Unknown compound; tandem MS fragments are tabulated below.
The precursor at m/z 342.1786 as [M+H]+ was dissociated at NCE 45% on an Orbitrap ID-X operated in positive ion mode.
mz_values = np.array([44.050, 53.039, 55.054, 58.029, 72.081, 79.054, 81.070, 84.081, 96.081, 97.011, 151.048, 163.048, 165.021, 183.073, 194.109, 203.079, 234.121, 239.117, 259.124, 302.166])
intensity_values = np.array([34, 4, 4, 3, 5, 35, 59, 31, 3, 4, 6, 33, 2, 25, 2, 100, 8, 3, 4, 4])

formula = C17H22F3N3O
smiles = C#CCCCCC(=O)N(C)CC1CCc2nc(C(F)(F)F)cn2C1
